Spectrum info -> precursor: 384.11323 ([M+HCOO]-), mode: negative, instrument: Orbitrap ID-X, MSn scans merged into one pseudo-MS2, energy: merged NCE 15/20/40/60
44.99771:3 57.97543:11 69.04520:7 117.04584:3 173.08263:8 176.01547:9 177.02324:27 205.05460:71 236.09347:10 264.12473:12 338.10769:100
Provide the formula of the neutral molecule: C17H17N5OS. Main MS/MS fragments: 338.10769 C17H16N5OS-; 205.05460 C9H9N4S-; 177.02324 C7H5N4S-. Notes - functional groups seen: amide; thioether; benzene ring; pyridine. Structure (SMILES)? CCn1c(SCC(=O)Nc2ccccc2)nnc1-c1cccnc1.
